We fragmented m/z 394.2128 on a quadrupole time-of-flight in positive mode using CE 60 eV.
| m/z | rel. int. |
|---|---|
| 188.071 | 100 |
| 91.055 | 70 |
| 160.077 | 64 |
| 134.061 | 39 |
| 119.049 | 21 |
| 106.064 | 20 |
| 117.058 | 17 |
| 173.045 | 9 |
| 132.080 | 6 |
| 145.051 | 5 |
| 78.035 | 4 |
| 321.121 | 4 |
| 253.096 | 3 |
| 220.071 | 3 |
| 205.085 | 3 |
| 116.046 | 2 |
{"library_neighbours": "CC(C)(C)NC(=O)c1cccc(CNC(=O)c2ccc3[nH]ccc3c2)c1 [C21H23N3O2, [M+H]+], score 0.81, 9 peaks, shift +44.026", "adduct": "[M+H]+", "neutral_mass": "393.2052", "formula": "C23H27N3O3", "fragments": "188.071 C11H10NO2+, 160.077 C10H10NO+, 134.061 C8H8NO+, 132.080 C9H10N+, 119.049 C8H7O+, 117.058 C8H7N+, 106.064 C7H8N+, 91.055 C7H7+", "diagnostic_ions": "91.055 = benzyl/tropylium", "smiles": "CCC(C)NC(=O)c1cccc(CNC(=O)c2ccc3c(c2)NC(=O)C3(C)C)c1"}
